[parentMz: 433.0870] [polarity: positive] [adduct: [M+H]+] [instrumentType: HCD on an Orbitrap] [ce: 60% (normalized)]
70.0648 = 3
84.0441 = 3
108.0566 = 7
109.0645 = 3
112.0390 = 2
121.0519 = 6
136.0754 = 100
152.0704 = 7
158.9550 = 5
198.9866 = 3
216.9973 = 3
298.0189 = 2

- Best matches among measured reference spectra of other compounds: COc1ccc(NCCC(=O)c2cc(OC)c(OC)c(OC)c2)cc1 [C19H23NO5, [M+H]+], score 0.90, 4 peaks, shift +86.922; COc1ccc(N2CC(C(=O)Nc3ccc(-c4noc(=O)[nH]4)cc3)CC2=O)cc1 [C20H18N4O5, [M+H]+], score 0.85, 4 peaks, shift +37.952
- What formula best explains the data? C19H21BrN4O3
- Precursor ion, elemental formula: C19H22BrN4O3+
- List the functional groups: amide; lactam; methoxy; benzene ring; pyrazole; aryl bromide
- Molecular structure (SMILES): c1cc(OC)ccc1N1CC(C(=O)N2CC(Cn3cc(Br)cn3)C2)CC1=O
